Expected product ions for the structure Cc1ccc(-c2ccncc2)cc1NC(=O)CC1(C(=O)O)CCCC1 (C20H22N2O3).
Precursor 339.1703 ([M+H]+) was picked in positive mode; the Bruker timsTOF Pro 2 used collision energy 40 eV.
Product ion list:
#,MZ,abundance [%],assignment
1,184.0999,12,C12H12N2+
2,185.1076,79,C12H13N2+
3,186.1067,15,
4,211.0870,58,C13H11N2O+
5,225.1027,10,C14H13N2O+
6,293.1665,7,C19H21N2O+
7,321.1602,58,C20H21N2O2+
8,339.1710,100,C20H23N2O3+
CCS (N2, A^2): 189.9
